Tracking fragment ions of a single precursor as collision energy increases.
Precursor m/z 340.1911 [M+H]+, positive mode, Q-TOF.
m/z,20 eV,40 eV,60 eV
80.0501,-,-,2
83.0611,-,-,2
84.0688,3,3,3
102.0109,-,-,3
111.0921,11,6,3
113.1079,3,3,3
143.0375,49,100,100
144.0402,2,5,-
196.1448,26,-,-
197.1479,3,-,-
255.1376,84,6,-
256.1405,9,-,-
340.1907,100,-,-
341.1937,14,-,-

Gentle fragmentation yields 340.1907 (C16H27ClN5O+) as the main ion, while stronger fragmentation makes 143.0375 (C6H8ClN2+) the main ion.
{"formula": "C16H26ClN5O", "smiles": "Cc1nn(C)c(CN2CCN(C(C)C(=O)NC3CC3)CC2)c1Cl"}
